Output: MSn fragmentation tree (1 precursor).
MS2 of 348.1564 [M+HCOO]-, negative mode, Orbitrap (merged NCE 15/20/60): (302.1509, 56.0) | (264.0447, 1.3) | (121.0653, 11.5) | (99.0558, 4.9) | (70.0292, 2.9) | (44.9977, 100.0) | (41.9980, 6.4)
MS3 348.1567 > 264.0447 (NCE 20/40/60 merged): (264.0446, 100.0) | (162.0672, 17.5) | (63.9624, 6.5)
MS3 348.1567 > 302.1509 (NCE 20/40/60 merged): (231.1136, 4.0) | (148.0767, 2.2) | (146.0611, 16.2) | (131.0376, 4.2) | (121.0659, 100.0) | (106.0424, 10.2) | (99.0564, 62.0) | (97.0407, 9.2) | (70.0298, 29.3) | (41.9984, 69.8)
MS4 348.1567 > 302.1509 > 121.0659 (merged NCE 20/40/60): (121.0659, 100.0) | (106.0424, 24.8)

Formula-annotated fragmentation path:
C17H22N3O5- -(CH2O2)-> C16H20N3O3- -(C8H11N3O2)-> C8H9O-
1. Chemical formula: C16H21N3O3
2. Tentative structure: CCc1cccc2c1OCCC2NC(=O)N1CCNC(=O)C1
